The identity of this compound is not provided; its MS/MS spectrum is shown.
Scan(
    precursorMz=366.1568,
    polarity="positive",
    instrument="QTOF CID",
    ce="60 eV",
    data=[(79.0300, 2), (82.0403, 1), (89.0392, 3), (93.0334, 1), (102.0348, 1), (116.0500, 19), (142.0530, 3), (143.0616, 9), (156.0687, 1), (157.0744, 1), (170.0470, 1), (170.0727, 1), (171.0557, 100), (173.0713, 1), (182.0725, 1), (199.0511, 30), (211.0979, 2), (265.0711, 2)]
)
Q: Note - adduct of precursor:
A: [M+H]+
Q: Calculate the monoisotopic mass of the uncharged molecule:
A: 365.1488
Q: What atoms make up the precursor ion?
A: C19H20N5O3+
Q: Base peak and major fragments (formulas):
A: 199.0511 C11H7N2O2+; 171.0557 C10H7N2O+; 143.0616 C9H7N2+; 116.0500 C8H6N+
Q: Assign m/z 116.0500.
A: C8H6N+
Q: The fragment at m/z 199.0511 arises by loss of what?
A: C8H13N3O
Q: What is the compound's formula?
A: C19H19N5O3
Q: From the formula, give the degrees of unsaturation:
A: 13
Q: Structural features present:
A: amide, benzene ring, pyrazole
Q: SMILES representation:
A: c1(C(=O)Nc2cnn(CC3CCCO3)c2)cccc(Oc2cnccn2)c1
